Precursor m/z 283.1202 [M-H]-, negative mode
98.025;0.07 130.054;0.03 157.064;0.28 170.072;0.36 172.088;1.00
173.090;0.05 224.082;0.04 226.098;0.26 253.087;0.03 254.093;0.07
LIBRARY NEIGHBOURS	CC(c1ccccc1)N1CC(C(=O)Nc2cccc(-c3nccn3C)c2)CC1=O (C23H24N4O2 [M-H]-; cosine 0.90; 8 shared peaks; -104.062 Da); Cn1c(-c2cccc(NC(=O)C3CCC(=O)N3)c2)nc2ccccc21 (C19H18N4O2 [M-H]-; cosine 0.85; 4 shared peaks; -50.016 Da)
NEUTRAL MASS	284.1273
FORMULA	C15H16N4O2
FRAGMENTS	226.098 C13H12N3O-, 172.088 C10H10N3-, 170.072 C10H8N3-
SMILES	Cn1ccnc1-c1cccc(NC(=O)C2CNC(=O)C2)c1
INSTRUMENT	Bruker timsTOF Pro 2
COLLISION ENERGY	40 eV
CCS	171.3
